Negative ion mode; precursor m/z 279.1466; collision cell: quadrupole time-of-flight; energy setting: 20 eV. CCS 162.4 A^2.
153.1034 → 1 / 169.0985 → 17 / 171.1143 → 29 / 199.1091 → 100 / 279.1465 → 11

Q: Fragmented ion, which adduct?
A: [M-H]-
Q: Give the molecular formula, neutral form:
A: C13H20N4O3
Q: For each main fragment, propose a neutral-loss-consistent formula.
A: 199.1091 C9H15N2O3-; 171.1143 C8H15N2O2-; 169.0985 C8H13N2O2-
Q: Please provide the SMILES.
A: CN(Cc1ncc[nH]1)C(=O)CN1CCCCC(O)C1=O
